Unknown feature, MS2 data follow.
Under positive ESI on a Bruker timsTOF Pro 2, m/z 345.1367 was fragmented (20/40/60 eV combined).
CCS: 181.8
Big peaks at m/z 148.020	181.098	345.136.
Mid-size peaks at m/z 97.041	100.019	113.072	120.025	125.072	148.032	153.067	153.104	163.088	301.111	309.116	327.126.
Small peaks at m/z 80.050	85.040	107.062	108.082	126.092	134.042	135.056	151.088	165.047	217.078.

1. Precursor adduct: [M+H]+
2. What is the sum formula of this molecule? C17H17FN4O3
3. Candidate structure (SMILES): CCn1cc(OC2COCC2NC(=O)c2ccc(F)c(C#N)c2)cn1
